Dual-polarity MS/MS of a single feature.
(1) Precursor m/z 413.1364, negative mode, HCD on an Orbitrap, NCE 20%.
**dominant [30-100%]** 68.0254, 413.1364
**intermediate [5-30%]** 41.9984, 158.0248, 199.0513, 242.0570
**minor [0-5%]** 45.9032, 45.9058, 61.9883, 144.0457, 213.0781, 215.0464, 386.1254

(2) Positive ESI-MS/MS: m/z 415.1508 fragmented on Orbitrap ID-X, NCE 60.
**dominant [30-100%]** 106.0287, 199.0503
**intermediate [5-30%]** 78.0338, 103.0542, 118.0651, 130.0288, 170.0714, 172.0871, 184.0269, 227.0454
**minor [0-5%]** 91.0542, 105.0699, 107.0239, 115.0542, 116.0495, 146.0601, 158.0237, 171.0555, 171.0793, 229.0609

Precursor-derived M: 414.1437 from 413.1364 as [M-H]-; 414.1435 from 415.1508 as [M+H]+.
Formula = C22H18N6O3
Fragments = from the [M+H]+ precursor, 199.0503 C11H7N2O2+, 184.0269 C10H4N2O2+, 170.0714 C10H8N3+, 130.0288 C8H4NO+, 118.0651 C8H8N+
Smiles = c1ncn(Cc2ccccc2CNC(=O)c2cc(-c3ccco3)nc3onc(C)c23)n1
